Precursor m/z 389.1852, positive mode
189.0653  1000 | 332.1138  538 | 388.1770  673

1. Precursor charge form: [M]+
2. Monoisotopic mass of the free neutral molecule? 389.1852
3. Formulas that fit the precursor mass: C17H26F3N5S (-0.9 ppm), C22H23N5O2 (+1.5 ppm), C18H28FNO7 (+2.0 ppm), C14H28ClN9S (-5.0 ppm); 40 CHNOPSFCl formulas within 5 ppm
4. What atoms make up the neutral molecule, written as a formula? C22H23N5O2
5. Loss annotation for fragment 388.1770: H
6. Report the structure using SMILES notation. O=C(O)c1cccc(Nc2ccnc(Nc3ccc(N4CCCCC4)cc3)n2)c1
7. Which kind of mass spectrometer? Orbitrap ID-X
8. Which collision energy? NCE 60
